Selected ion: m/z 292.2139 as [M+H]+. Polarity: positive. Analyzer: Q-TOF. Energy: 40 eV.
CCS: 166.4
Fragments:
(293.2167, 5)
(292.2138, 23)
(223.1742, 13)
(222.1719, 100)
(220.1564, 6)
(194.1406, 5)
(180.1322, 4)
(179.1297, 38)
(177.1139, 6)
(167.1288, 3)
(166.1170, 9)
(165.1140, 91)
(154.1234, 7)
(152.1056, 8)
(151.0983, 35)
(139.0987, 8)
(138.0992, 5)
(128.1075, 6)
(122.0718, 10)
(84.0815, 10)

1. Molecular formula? C15H25N5O
2. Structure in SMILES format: CC(C)C(=O)N1CCCN(c2ccnc(N(C)C)n2)CC1
3. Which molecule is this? 1-{4-[2-(dimethylamino)pyrimidin-4-yl]-1,4-diazepan-1-yl}-2-methylpropan-1-one
